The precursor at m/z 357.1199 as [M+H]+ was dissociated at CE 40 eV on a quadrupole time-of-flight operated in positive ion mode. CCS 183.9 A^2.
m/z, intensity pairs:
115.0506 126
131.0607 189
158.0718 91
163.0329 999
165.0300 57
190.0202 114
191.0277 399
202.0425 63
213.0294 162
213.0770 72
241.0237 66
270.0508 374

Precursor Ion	C15H19F2N4O2S+
Formula	C15H18F2N4O2S
Rdbe	8
Groups	amide; thioether; benzene ring; imidazole
Smiles	CC(C)NC(=O)CNC(=O)Cn1c(SC(F)F)nc2ccccc21
